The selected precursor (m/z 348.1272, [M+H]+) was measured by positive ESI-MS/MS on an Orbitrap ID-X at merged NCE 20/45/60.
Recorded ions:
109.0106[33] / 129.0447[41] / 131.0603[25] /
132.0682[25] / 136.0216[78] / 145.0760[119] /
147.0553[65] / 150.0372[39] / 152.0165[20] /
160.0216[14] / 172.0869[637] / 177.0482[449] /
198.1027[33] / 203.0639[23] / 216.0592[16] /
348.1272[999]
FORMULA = C19H17N5S
GROUPS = aniline nitrogen; benzene ring; piperazine
SMILES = c1ccc2nc(N3CCN(c4nsc5ccccc45)CC3)cnc2c1
